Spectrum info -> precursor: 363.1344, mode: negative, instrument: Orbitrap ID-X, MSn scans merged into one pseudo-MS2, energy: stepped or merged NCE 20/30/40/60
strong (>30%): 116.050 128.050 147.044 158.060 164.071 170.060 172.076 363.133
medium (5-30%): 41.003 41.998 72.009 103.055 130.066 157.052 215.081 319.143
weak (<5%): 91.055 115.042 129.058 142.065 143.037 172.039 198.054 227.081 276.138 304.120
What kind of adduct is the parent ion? [M-H]-
Neutral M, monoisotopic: 364.1423
Candidate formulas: C9H20F4N8OS (0.0 ppm), C21H20N2O4 (-1.7 ppm), C16H29ClN2OS2 (+1.9 ppm), C10H25FN4O7S (-3.1 ppm), C12H19F3N8S (+3.1 ppm); 46 CHNOPSFCl formulas within 5 ppm
Formula: C21H20N2O4
Characteristic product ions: 41.998 = cyanate
Rings/DBs: 13
How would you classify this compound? Amino acids, peptides, and analogues
What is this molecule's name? EiM08-11072
Best-matching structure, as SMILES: CC(=O)c1cn(CC(=O)NC(Cc2ccccc2)C(=O)O)c2ccccc12
